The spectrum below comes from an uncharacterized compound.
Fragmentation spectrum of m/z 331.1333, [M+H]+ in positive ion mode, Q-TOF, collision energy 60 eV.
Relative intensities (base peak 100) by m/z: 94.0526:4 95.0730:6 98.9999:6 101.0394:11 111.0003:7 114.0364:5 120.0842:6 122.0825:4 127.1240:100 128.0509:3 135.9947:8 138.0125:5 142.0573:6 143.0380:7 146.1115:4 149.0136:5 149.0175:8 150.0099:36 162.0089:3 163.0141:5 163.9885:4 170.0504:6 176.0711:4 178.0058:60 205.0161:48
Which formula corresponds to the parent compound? C17H19ClN4O. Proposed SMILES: O=C(c1c[nH]nc1-c1ccccc1Cl)N1CCC2(CC1)CNC2.
